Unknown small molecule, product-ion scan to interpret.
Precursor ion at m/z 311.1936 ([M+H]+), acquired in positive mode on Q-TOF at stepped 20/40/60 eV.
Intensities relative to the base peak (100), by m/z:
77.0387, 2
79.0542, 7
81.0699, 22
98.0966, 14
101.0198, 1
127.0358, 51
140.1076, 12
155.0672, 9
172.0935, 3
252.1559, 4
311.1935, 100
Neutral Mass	310.1857
Precursor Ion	C17H25F2N2O+
Fragments	252.1559 C15H20F2N+, 172.0935 C9H12F2N+, 155.0672 C9H9F2+, 140.1076 C8H14NO+, 127.0358 C7H5F2+, 98.0966 C6H12N+, 81.0699 C6H9+, 79.0542 C6H7+
Formula	C17H24F2N2O
Rdbe	6
Groups	amide, secondary amine, benzene ring, aryl fluoride
Smiles	CC(=O)NC1CCC(NCC(C)c2ccc(F)c(F)c2)CC1
Name	N-(4-{[2-(3,4-difluorophenyl)propyl]amino}cyclohexyl)acetamide
